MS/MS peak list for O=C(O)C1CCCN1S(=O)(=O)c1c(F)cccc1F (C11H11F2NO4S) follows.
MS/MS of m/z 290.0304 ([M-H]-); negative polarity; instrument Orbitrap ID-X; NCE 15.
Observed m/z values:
111.0251 0.23
112.0403 0.07
174.9866 1.00
178.0670 0.06
222.0568 0.02
